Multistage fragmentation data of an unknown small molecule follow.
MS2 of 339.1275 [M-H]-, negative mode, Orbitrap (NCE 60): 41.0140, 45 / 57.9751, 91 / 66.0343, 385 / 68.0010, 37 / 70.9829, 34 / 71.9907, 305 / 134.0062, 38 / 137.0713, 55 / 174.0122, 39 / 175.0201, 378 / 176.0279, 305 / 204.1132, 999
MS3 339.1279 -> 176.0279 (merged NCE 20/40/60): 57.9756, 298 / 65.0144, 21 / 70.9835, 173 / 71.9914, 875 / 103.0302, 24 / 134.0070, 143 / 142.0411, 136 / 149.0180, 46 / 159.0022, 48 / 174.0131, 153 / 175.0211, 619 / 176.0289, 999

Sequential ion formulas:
C18H19N4OS- -(C10H13NO)-> C8H6N3S-
Question: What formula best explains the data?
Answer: C18H20N4OS
Question: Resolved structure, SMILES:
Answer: CC(C)CC(C(=O)Nc1nc(-c2cccnc2)cs1)n1cccc1
